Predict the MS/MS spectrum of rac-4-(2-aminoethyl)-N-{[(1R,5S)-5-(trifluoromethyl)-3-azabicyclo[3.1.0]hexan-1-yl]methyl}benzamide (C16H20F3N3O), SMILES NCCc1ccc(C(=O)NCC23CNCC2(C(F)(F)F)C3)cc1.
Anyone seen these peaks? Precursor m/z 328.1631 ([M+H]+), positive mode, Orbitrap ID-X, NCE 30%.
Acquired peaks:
119.0487 : 100 = C8H7O+ / 148.0752 : 75 = C9H10NO+ / 164.0680 : 9 = C7H9F3N+
